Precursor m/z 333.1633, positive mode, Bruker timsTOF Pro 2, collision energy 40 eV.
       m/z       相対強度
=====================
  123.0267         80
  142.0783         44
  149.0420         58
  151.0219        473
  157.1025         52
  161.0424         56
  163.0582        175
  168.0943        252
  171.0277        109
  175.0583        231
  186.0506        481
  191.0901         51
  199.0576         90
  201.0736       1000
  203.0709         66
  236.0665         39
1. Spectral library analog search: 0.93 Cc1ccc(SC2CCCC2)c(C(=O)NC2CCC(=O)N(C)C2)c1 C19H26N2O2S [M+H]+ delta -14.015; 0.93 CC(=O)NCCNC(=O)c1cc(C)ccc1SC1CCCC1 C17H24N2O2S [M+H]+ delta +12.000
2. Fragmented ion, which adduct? [M+H]+
3. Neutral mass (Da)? 332.1558
4. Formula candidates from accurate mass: C18H24N2O2S (+0.5 ppm), C26H20 (-1.4 ppm), C8H25FN8OS2 (-5.0 ppm), C14H20N8S (+8.6 ppm), C14H25F4O2P (+9.6 ppm); 52 CHNOPSFCl formulas within 10 ppm
5. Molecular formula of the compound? C18H24N2O2S
6. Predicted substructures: amide; lactam; thioether; benzene ring
7. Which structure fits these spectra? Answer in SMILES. Cc1ccc(SC2CCCC2)c(C(=O)N2CCNC(=O)CC2)c1
